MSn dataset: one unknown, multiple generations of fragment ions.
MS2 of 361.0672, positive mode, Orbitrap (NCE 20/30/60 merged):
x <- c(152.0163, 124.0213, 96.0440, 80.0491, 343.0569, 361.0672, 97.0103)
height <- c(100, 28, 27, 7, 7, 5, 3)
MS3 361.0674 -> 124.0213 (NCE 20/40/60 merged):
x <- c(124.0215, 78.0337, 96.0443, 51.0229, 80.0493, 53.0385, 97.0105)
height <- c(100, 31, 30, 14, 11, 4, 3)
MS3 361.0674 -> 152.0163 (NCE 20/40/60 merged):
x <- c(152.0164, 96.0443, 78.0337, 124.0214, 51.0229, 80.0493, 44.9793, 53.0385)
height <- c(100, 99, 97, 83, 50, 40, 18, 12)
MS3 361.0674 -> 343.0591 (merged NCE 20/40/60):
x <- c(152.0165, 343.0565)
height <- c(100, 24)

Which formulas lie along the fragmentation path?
C17H17N2O3S2+ -(C11H11NO3S)-> C6H6NS+
C17H17N2O3S2+ -(C10H11NO2S)-> C7H6NOS+
C17H17N2O3S2+ -(H2O)-> C17H15N2O2S2+
ADDUCT: [M+H]+
FORMULA: C17H16N2O3S2
SMILES: CSc1ncccc1C(=O)NCC(O)(c1ccoc1)c1cccs1
NAME: N-[2-(furan-3-yl)-2-hydroxy-2-(thiophen-2-yl)ethyl]-2-(methylsulfanyl)pyridine-3-carboxamide
